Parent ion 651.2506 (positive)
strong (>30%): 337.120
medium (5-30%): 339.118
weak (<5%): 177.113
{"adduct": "[2M+Na]+", "formula": "C14H22N2O4S", "instrument": "Bruker timsTOF Pro 2", "collision_energy": "stepped 20/40/60 eV", "ccs": "259.7"}
